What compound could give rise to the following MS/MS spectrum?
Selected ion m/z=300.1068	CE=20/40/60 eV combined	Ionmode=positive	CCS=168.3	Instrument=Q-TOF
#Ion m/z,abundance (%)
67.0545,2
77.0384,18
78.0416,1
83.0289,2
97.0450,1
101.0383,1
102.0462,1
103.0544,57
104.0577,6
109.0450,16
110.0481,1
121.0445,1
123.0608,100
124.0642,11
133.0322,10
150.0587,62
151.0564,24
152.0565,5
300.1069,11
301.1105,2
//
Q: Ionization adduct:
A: [M+H]+
Q: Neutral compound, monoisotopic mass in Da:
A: 299.0991
Q: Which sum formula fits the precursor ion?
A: C14H19FNO3S+
Q: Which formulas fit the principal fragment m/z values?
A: 151.0564 C9H8FO+, 150.0587 C5H12NO2S+, 133.0322 C5H9O2S+, 123.0608 C8H8F+, 109.0450 C7H6F+, 103.0544 C8H7+, 77.0384 C6H5+
Q: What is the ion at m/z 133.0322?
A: C5H9O2S+
Q: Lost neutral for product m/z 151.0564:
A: C5H11NO2S
Q: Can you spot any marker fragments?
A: 109.0450 = fluorobenzyl; 77.0384 = phenyl
Q: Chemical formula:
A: C14H18FNO3S
Q: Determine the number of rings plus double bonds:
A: 6
Q: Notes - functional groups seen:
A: amide; sulfone; benzene ring; aryl fluoride
Q: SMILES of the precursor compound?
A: c1(F)cccc(CCC(=O)NC2CCCS(=O)(=O)C2)c1
